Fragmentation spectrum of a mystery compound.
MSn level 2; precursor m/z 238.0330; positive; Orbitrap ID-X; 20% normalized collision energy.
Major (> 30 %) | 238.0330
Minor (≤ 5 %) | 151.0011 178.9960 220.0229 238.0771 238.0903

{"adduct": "[M+H]+", "formula": "C11H8FNO2S", "smiles": "Cc1nc(C(=O)O)c(-c2ccc(F)cc2)s1"}
